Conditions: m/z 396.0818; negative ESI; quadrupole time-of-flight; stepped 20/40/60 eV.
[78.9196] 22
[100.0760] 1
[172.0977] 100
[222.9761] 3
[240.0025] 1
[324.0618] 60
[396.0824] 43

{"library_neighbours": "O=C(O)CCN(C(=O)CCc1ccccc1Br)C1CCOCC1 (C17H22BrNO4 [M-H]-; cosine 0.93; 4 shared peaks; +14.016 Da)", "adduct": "[M-H]-", "formula": "C18H24BrNO4", "fragments": "324.0618 C15H19BrNO2-, 172.0977 C8H14NO3-, 78.9196 Br-", "diagnostic_ions": "78.9196 = bromide", "smiles": "Cc1cc(CCC(=O)N(CCC(=O)O)C2CCOCC2)ccc1Br"}
